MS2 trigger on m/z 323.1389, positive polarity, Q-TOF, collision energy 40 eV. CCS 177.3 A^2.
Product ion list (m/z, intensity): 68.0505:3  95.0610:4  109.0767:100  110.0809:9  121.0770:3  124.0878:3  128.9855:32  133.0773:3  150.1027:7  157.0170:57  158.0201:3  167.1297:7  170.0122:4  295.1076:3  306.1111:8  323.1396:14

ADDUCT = [M+H]+
CANDIDATE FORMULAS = C11H19F5N2O3 (+0.1 ppm), C14H19ClN6O (+2.3 ppm), C16H19FN2O4 (-3.9 ppm); 49 CHNOPSFCl formulas within 10 ppm
FORMULA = C14H19ClN6O
SMILES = CCn1ncc(Cl)c1C(=O)N1CC(N)C(c2cncn2C)C1
